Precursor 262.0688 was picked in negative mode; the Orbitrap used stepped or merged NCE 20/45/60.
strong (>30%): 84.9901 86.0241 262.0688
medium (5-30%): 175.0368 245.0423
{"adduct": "[M-H]-", "neutral_mass": "263.0769", "candidate_formulas": "C9H9N7O3 (-2.3 ppm), C8H13N3O7 (+2.8 ppm), C17H13NS (-3.0 ppm), C11H12F3NO3 (-3.2 ppm), C6H15F2N3O4S (+3.6 ppm); 13 CHNOPSFCl formulas within 5 ppm", "formula": "C11H12F3NO3", "fragments": "245.0423 C11H8F3O3-; 86.0241 C3H4NO2-; 84.9901 CF3O-", "neutral_losses": "H3N (ammonia) to 245.0423", "smiles": "CC(N)(Cc1ccc(OC(F)(F)F)cc1)C(=O)O"}
